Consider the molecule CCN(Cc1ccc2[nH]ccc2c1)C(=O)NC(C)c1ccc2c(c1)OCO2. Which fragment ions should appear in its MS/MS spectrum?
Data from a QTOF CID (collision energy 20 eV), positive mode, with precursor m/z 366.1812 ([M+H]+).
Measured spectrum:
# Strong [> 30 %]
130.0657 149.0605 366.1823
# Medium [5–30 %]
101.0716 135.0445 201.1034 218.1295 244.1453 249.1243
# Weak [≤ 5 %]
119.0499 173.1079 178.0868 206.0814
Ion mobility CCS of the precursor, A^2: 184.6
